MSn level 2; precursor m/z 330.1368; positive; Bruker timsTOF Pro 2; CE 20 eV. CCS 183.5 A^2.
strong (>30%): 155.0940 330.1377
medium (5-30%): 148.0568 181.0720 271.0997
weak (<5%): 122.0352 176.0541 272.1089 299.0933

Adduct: [M+H]+
Candidate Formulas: C8H18ClF2N9O (+1.3 ppm), C16H16FN5O2 (+2.2 ppm), C12H21F2NO7 (+2.8 ppm), C14H21FN3O3P (-2.8 ppm), C19H15N5O (+5.7 ppm); 45 CHNOPSFCl formulas within 10 ppm
Formula: C16H16FN5O2
Smiles: c12cc(F)ccc1c(CC(=O)Nc1cnn(CC(=O)NC)c1)c[nH]2
